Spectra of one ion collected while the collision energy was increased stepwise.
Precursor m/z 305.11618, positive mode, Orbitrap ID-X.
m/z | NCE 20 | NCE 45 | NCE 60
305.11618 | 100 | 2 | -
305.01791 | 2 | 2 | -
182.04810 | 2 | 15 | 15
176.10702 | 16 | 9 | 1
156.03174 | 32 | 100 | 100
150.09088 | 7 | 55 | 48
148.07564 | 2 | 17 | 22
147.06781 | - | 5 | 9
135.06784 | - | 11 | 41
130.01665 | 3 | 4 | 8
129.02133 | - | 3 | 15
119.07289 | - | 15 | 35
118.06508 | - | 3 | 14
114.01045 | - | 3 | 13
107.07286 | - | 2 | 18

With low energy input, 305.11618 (C15H18ClN4O+) is the prominent product ion; with high energy input, 156.03174 (C6H7ClN3+) is.
adduct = [M+H]+
formula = C15H17ClN4O
smiles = COc1cccc(N2CCN(c3ncc(Cl)cn3)CC2)c1
name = 5-chloro-2-[4-(3-methoxyphenyl)piperazin-1-yl]pyrimidine
